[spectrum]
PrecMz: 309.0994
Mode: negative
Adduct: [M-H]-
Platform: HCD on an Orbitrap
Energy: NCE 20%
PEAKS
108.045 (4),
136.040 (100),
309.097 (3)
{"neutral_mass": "310.1066", "candidate_formulas": "C16H14N4O3 (+0.3 ppm), C8H16ClFN8O2 (-0.6 ppm), C9H19F4N2O3P (-0.9 ppm), C13H21ClF2N2S (-4.9 ppm); 23 CHNOPSFCl formulas within 5 ppm", "formula": "C16H14N4O3", "smiles": "O=C(NCc1cnn2ccccc12)Nc1ccc2c(c1)OCO2"}
